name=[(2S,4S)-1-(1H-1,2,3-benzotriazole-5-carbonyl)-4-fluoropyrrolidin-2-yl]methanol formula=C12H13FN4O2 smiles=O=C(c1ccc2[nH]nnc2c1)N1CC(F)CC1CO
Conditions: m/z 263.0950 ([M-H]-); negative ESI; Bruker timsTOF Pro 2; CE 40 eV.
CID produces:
m_z = [117.033,211.062,243.089,213.078,118.040,90.034,89.026,162.031]
I = [100.0,81.1,45.3,43.9,38.6,37.3,27.5,22.4]
Collision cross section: 163.0
